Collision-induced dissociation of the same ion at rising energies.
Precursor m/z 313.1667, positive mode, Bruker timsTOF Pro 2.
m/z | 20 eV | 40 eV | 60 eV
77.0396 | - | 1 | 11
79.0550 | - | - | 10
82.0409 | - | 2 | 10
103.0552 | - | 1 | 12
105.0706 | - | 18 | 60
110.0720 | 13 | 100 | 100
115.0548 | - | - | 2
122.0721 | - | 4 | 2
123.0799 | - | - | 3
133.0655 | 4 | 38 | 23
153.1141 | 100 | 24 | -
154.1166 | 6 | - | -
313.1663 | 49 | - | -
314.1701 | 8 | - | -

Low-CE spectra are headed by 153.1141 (C7H13N4+); high-CE spectra are headed by 110.0720 (C5H8N3+).
Question: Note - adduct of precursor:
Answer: [M+H]+
Question: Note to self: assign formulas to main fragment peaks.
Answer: 153.1141 C7H13N4+, 133.0655 C9H9O+, 110.0720 C5H8N3+, 105.0706 C8H9+, 103.0552 C8H7+, 77.0396 C6H5+
Question: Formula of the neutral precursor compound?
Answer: C17H20N4O2
Question: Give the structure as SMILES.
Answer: CN(Cc1nnc2n1CCC2)C(=O)C1CCOc2ccccc21
